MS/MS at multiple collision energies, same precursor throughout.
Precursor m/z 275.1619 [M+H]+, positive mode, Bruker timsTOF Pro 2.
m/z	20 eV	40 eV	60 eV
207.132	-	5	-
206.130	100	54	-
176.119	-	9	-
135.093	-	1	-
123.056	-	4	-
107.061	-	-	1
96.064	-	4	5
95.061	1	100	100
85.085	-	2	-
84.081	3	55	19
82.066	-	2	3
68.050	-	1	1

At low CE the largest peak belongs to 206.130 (C11H16N3O+); by high CE, 95.061 (C5H7N2+) is largest.
Fragments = 206.130 C11H16N3O+, 95.061 C5H7N2+, 84.081 C5H10N+
Formula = C13H18N6O
Smiles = Cn1cc(CC(=O)N2CCCC2Cn2ccnn2)cn1
